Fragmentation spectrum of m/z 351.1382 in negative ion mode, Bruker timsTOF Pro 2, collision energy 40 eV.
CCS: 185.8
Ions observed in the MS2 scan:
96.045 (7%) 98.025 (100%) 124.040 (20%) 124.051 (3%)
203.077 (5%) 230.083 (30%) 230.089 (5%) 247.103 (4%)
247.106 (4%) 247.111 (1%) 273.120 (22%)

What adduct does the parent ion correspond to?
[M-H]-
Q: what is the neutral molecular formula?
C17H24N2O4S
What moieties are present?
amide; lactam; methoxy; benzene ring
Write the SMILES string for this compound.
COc1ccc(CN2CC(C(=O)NC(C)CS(C)=O)CC2=O)cc1
So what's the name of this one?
N-(1-methanesulfinylpropan-2-yl)-1-[(4-methoxyphenyl)methyl]-5-oxopyrrolidine-3-carboxamide
